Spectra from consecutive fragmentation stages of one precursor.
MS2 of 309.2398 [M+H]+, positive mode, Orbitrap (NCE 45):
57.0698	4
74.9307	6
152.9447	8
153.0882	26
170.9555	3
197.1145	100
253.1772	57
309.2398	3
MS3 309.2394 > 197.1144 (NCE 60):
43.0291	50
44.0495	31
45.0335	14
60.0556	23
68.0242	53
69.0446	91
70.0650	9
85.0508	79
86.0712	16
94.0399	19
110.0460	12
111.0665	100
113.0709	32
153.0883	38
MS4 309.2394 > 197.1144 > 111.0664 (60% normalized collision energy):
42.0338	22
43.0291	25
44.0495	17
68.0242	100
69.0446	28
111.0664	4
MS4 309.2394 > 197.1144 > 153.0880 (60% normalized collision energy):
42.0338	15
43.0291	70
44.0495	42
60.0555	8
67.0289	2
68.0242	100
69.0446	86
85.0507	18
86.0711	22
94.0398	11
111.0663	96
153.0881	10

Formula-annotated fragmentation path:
C15H29N6O+ -(C8H16)-> C7H13N6O+ -(C2H4O)-> C5H9N6+
1. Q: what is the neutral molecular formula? C15H28N6O
2. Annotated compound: N~2~-(sec-butyl)-N~4~-(tert-butyl)-6-(4-morpholinyl)-1,3,5-triazine-2,4-diamine
3. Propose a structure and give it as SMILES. CCC(C)Nc1nc(NC(C)(C)C)nc(N2CCOCC2)n1
